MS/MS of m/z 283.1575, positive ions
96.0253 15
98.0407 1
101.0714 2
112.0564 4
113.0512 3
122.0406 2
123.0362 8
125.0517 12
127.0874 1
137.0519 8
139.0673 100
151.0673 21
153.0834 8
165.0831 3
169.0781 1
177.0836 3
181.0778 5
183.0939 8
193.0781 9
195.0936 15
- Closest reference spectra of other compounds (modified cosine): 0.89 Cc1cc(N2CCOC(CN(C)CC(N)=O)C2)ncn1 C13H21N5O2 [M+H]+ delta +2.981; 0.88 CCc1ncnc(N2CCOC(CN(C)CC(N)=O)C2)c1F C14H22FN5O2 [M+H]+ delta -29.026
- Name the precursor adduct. [M+H]+
- So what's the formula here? C13H19FN4O2
- Best-matching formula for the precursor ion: C13H20FN4O2+
- Give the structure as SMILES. CN(CC(N)=O)CC1CN(c2ccc(F)cn2)CCO1
- MS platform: Bruker timsTOF Pro 2
- CE: 40 eV
